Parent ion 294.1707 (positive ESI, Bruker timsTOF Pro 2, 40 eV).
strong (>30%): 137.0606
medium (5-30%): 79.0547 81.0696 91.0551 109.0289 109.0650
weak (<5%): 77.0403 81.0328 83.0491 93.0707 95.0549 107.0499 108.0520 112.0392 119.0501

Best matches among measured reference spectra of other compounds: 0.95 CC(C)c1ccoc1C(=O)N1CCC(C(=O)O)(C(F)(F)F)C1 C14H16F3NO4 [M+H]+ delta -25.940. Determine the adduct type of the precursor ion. [M+H]+. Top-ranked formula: C16H23NO4. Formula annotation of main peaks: 137.0606 C8H9O2+; 109.0650 C7H9O+; 109.0289 C6H5O2+; 91.0551 C7H7+; 81.0696 C6H9+. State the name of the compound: N-[(1R,3R)-3-hydroxy-7-oxaspiro[3.5]nonan-1-yl]-2-propylfuran-3-carboxamide. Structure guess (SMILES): CCCc1occc1C(=O)NC1CC(O)C12CCOCC2.
